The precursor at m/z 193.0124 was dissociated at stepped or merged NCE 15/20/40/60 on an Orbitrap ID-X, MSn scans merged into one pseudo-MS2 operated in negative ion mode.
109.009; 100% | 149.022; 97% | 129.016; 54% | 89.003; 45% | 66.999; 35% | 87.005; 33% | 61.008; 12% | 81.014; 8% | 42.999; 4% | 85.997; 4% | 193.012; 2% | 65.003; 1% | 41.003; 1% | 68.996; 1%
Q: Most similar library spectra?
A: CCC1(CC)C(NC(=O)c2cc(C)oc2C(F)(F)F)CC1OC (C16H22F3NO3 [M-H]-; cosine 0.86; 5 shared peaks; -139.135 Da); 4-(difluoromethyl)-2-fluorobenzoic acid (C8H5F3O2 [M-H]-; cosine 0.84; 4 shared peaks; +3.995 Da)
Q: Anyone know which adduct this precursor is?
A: [M-H]-
Q: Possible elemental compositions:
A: C10H7FOS (-2.5 ppm), C7H5F3O3 (+3.1 ppm), C13H6S (+3.4 ppm)
Q: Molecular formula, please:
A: C7H5F3O3
Q: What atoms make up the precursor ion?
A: C7H4F3O3-
Q: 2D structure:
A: C(F)(F)(F)c1oc(C)cc1C(=O)O
